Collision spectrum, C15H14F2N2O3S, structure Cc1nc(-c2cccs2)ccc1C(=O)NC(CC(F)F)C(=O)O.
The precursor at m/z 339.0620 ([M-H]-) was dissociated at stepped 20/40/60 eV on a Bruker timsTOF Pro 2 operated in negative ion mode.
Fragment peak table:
strong (>30%): 174.0380, 255.0593, 295.0724, 339.0618. medium (5-30%): 275.0657. weak (<5%): 82.9955, 198.0382, 199.0331, 200.0537, 204.0483, 227.0638, 299.0488.
